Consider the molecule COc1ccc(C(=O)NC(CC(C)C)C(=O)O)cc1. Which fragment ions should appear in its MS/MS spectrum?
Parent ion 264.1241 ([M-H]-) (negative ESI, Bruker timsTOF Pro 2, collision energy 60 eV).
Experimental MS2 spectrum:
over 30%: m/z 92.0278
5 to 30%: m/z 118.0292
up to 5%: m/z 120.0446 121.0302 162.0556
CCS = 170.3
